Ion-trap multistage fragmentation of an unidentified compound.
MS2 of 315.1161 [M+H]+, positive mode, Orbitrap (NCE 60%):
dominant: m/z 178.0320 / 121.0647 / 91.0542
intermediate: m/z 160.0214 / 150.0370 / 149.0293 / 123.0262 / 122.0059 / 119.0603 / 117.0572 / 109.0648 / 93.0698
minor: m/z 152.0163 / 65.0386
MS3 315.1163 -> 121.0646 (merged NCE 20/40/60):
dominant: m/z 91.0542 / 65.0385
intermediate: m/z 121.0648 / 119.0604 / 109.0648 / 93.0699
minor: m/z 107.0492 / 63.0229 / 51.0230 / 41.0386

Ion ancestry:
C17H19N2O2S+ -(C9H10N2OS)-> C8H9O+
Formula	C17H18N2O2S
Smiles	CCn1c(C(=O)NCc2ccccc2OC)cc2sccc21
Name	4-ETHYL-N-[(2-METHOXYPHENYL)METHYL]-4H-THIENO[3,2-B]PYRROLE-5-CARBOXAMIDE
